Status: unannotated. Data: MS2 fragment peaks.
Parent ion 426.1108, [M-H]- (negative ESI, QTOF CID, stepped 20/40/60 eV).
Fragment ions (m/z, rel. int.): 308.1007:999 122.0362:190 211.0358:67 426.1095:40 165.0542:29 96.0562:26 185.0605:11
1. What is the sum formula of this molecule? C19H20F3N3O3S
2. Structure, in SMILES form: Cc1cc(NC(=O)C2CC2c2ccc(C(F)(F)F)cc2)n(C2CCS(=O)(=O)C2)n1
